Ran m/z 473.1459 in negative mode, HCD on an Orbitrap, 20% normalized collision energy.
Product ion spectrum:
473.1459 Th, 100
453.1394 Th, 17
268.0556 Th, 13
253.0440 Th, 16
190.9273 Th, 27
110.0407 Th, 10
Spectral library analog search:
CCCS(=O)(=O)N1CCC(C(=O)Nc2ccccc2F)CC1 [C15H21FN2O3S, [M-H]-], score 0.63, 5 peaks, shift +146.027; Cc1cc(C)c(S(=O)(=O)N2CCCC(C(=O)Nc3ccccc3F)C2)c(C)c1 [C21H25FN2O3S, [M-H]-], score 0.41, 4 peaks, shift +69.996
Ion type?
[M-H]-
State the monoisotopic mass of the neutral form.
474.1537
Molecular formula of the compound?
C23H24F2N4O3S
Assign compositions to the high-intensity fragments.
453.1394 C23H22FN4O3S-; 268.0556 C11H11FN3O2S-; 110.0407 C6H5FN-
Can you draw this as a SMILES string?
Cc1nn(-c2ccc(F)cc2)c(C)c1S(=O)(=O)N1CCC(C(=O)Nc2ccccc2F)CC1
